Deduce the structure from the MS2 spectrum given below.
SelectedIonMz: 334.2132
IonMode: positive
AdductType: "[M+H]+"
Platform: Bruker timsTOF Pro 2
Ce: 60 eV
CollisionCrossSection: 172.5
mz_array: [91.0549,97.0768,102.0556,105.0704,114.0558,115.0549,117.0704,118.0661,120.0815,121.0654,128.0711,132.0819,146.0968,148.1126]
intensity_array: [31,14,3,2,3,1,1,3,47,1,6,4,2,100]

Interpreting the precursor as [M+H]+ gives M = 334.2132 - 1.0073, i.e. 333.2059 Da.
For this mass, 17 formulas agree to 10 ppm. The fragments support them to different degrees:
C11H27N9OS 0.0 ppm, 92%
C18H27N3O3 +2.0 ppm, 100%
C12H28N7O2P +5.1 ppm, 94%
C16H24FN7 -5.4 ppm, 94%
C11H24FN9O2 +6.7 ppm, 94%
For C18H27N3O3, m/z 128.0711 corresponds to C6H10NO2+; C16H24FN7 offers no such fragment.
C18H27N3O3 accounts for the largest share of fragment intensity and is selected (+2.0 ppm, RDBE 7).
Formulas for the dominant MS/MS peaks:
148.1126 C10H14N+, loss of C8H14N2O3
132.0819 C9H10N+, loss of C9H18N2O3
128.0711 C6H10NO2+, loss of C12H18N2O
120.0815 C8H10N+, loss of C10H18N2O3
118.0661 C8H8N+, loss of C10H20N2O3
114.0558 C5H8NO2+, loss of C13H20N2O
102.0556 C4H8NO2+, loss of C14H20N2O
97.0768 C5H9N2+, loss of C13H19NO3
91.0549 C7H7+, loss of C11H21N3O3; benzyl/tropylium
Portions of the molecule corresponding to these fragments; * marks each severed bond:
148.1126 *C(c1ccccc1)N(C)CC
120.0815 *C(c1ccccc1)N(*)C
118.0661 *C(c1ccccc1)N(*)C
97.0768 *N1CCCN(*)CC1
These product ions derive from C1CN(C(=O)OC)CCN(C(=O)C(c2ccccc2)N(C)CC)C1, molecular formula C18H27N3O3.
